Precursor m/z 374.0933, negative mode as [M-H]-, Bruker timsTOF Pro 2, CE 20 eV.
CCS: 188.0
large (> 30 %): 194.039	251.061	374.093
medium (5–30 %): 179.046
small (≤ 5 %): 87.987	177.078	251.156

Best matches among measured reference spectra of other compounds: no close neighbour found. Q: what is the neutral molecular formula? C16H17N5O4S. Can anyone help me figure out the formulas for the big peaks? 251.061 C10H11N4O2S-, 194.039 C8H8N3OS-, 179.046 C8H7N2O3-. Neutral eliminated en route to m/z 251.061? C6H5NO2. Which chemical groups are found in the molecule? amide, imide, urea, thioether, furan. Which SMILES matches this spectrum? Cc1occc1-c1nnc(SCC(=O)NC(=O)NCc2ccco2)n1C.
